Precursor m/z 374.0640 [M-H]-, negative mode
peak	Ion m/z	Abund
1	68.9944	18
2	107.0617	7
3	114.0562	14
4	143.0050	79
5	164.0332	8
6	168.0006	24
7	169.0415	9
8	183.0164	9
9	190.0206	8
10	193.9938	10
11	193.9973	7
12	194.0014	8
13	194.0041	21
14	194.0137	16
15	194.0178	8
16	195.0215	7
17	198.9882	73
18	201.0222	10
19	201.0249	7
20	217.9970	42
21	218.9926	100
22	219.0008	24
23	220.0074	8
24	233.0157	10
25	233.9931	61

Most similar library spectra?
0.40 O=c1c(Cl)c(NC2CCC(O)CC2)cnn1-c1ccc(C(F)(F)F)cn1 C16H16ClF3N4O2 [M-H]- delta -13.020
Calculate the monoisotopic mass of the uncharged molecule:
375.0710
Which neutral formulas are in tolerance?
C14H13ClF3N5O2 (+0.8 ppm), C11H19ClF5NO3S (+4.9 ppm), C13H17N3O8S (-6.3 ppm); 142 CHNOPSFCl formulas within 10 ppm
Write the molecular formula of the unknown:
C14H13ClF3N5O2
Identify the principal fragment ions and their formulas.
114.0562 C5H8NO2-, 68.9944 CF3-
Functional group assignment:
carboxylic acid; tertiary amine; benzene ring; pyrrolidine; trifluoromethyl; aryl chloride
Propose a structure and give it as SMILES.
O=C(O)C1CCCN1Cc1nnnn1-c1ccc(Cl)cc1C(F)(F)F
MS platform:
Bruker timsTOF Pro 2
Energy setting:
60 eV
Collision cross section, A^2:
169.9
